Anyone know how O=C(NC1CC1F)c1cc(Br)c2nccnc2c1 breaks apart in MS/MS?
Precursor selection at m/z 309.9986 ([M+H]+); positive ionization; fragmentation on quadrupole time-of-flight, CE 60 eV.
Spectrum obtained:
mz 129.0452 intensity 100 "C8H5N2+"
mz 128.0374 intensity 60 "C8H4N2+"
mz 207.9635 intensity 56 "C8H5BrN2+"
mz 206.9560 intensity 41
mz 100.0187 intensity 28
mz 101.0260 intensity 19
mz 179.9446 intensity 18
mz 127.0296 intensity 18 "C8H3N2+"
